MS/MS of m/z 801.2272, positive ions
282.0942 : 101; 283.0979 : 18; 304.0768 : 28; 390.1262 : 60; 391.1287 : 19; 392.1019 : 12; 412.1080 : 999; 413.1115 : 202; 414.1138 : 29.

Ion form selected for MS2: [2M+Na]+
Candidate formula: C19H17F2N3O4
Fragment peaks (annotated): 412.1080 C19H17F2N3NaO4+
Chemical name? 1-[6-(difluoromethoxy)-1,2,3,4-tetrahydroquinolin-1-yl]-3-[3-(furan-2-yl)-1,2,4-oxadiazol-5-yl]propan-1-one
Structure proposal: O=C(CCc1nc(-c2ccco2)no1)N1CCCc2cc(OC(F)F)ccc21
Instrument: Bruker timsTOF Pro 2
Collision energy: 20/40/60 eV combined
CCS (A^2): 249.3
